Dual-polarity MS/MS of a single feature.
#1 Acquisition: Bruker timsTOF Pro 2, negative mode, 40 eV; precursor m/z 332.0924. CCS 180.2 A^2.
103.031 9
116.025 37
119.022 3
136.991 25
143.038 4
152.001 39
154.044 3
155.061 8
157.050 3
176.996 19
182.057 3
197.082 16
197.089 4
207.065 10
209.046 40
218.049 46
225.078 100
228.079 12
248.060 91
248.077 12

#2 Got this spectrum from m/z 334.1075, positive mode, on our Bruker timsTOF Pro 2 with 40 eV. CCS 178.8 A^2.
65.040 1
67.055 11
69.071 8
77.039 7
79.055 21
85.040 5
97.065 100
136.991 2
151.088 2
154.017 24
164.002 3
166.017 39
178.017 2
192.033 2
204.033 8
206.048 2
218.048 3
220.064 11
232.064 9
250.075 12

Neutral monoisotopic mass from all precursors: 333.0997 from 332.0924 as [M-H]-, 333.1002 from 334.1075 as [M+H]+.
Candidate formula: C15H16ClN5O2
Fragment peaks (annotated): from the [M+H]+ precursor, 250.075 C12H13ClN3O+, 166.017 C7H5ClN3+, 154.017 C6H5ClN3+, 97.065 C6H9O+, 79.055 C6H7+
Resolved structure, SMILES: C1COCCC1C(Nc1ncc(C#N)cc1Cl)c1nc(C)no1
